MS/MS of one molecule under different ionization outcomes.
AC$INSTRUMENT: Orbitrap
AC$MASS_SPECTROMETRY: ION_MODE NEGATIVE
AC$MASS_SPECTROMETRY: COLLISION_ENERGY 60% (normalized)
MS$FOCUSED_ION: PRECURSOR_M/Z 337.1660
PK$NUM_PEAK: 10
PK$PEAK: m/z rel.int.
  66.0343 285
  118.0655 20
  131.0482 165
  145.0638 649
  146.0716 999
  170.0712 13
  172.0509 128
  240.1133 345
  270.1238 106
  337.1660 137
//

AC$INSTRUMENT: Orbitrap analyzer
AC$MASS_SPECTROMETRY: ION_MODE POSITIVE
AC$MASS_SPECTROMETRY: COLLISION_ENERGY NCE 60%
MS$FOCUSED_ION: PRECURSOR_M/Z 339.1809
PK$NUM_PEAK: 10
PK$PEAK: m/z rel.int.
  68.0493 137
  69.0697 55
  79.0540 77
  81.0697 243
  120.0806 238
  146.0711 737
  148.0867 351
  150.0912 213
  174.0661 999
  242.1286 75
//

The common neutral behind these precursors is 338.1733 from 337.1660 as [M-H]-; 338.1736 from 339.1809 as [M+H]+.
Formula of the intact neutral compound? C19H22N4O2. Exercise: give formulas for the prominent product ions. from the [M+H]+ precursor, 174.0661 C9H8N3O+; 148.0867 C8H10N3+; 146.0711 C8H8N3+; 120.0806 C8H10N+; 81.0697 C6H9+. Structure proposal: Cc1nc2ccc(NC(=O)CC3(n4cccc4)CCOCC3)cc2[nH]1. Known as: N-(2-methyl-1H-benzimidazol-6-yl)-2-[4-(1H-pyrrol-1-yl)tetrahydro-2H-pyran-4-yl]acetamide.
